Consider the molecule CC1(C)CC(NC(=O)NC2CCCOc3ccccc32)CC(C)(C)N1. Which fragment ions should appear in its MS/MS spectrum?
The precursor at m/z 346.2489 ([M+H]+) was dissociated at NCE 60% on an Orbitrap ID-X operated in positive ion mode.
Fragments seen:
{"mz_array": [42.034, 57.070, 58.065, 81.070, 84.080, 91.054, 107.049, 119.085, 123.116, 147.080, 175.061, 206.165], "intensity_array": [2, 3, 100, 7, 37, 13, 2, 5, 5, 19, 3, 3]}
